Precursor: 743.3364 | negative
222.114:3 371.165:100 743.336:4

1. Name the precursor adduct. [2M-H]-
2. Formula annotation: C17H28N2O5S
3. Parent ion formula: C34H55N4O10S2-
4. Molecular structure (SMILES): CN(C(=O)NC(C(=O)O)C(C1CCC1)C1CCC1)C1CCS(=O)(=O)C1
5. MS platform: Bruker timsTOF Pro 2
6. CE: 20 eV
7. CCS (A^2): 268.6
